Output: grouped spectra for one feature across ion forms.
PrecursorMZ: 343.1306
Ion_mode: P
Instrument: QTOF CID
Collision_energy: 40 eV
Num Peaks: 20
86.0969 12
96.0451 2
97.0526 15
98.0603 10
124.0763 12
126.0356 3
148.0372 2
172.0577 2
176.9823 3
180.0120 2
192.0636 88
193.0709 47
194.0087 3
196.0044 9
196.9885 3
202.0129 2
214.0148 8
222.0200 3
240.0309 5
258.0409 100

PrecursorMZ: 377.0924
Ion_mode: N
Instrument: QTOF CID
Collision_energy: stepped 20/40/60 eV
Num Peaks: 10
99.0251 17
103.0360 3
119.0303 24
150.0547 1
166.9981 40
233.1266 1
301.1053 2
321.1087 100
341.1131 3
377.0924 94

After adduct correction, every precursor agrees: 342.1233 from 343.1306 as [M+H]+, 342.1230 from 377.0924 as [M+Cl]-.
Formula	C13H21F3N2O3S
Fragments	from the [M+H]+ precursor, 258.0409 C8H11F3NO3S+, 192.0636 C8H9F3NO+, 98.0603 C5H8NO+, 97.0526 C5H7NO+, 86.0969 C5H12N+
Smiles	CCN(CCNC(=O)C1CS(=O)(=O)CC1C(F)(F)F)C1CC1
